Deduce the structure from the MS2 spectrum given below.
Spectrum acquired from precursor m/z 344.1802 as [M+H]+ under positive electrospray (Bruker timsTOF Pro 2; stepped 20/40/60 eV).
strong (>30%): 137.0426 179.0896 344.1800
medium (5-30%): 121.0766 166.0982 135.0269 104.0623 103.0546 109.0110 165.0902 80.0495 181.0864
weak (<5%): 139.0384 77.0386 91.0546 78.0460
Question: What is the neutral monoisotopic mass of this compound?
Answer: 343.1718
Question: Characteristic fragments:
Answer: 91.0546 = benzyl/tropylium, 77.0386 = phenyl
Question: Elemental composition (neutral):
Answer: C19H25N3OS
Question: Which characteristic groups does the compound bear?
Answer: urea; thioether; benzene ring; pyridine
Question: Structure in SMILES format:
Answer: CC(C)Sc1ccc(C(C)NC(=O)N(C)Cc2ccncc2)cc1
